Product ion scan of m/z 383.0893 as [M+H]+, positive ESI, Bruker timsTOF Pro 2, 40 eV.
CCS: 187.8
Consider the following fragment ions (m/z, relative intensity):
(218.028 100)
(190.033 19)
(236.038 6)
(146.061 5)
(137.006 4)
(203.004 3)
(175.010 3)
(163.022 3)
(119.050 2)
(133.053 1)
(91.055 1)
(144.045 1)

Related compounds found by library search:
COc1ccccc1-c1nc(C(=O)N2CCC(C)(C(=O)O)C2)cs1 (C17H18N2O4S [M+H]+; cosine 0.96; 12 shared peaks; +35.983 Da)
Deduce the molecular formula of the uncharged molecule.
C20H18N2O2S2
Annotate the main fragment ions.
218.028 C11H8NO2S+, 203.004 C10H5NO2S+, 190.033 C10H8NOS+, 175.010 C9H5NOS+, 146.061 C9H8NO+
Structure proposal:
c1ccc2c(c1)N(C(=O)c1csc(-c3ccccc3OC)n1)C(C)CS2
Give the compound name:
4-[2-(2-methoxyphenyl)-1,3-thiazole-4-carbonyl]-3-methyl-3,4-dihydro-2H-1,4-benzothiazine
